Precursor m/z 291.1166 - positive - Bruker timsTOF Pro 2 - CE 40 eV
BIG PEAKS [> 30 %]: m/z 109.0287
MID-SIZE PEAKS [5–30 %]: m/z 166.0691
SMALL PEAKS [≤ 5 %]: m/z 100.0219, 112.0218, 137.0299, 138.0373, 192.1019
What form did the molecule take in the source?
[M+H]+
Formula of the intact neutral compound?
C15H18N2O2S
Enter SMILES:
Cc1csc(C2CCCCN2C(=O)c2occc2C)n1
